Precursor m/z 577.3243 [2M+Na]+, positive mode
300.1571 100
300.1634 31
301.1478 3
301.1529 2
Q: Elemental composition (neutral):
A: C16H23NO3
Q: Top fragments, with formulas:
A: 300.1571 C16H23NNaO3+
Q: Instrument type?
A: Bruker timsTOF Pro 2
Q: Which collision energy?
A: 40 eV
Q: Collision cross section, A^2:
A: 232.3
